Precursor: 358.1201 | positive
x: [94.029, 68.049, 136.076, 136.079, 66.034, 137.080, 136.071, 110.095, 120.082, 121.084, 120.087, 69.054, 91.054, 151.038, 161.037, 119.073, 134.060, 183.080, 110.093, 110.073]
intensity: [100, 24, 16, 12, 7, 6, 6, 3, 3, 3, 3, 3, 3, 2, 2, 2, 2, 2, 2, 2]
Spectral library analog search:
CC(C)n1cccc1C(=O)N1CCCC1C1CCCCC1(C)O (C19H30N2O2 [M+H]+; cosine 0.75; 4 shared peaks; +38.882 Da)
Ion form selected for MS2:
[M+Na]+
Write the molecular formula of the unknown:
C16H21N3O3S
Assign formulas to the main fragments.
136.076 C8H10NO+, 120.082 C8H10N+, 110.095 C7H12N+, 94.029 C5H4NO+, 68.049 C4H6N+, 66.034 C4H4N+
Structure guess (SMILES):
CC(C)n1cccc1C(=O)NCc1ccc(CS(N)(=O)=O)cc1
MS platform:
Bruker timsTOF Pro 2
CE:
60 eV
CCS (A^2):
181.4
